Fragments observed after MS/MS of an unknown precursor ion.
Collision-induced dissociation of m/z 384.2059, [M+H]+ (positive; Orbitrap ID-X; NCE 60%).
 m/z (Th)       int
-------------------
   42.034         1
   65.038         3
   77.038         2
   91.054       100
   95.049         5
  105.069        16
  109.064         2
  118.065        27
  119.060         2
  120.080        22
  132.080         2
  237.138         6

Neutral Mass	383.1998
Diagnostic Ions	91.054 = benzyl/tropylium, 77.038 = phenyl
Formula	C25H25N3O
Rdbe	15
Groups	lactam, tertiary amine, benzene ring
Smiles	CC(=NN1C(=O)CN(Cc2ccccc2)C1c1ccc(C)cc1)c1ccccc1
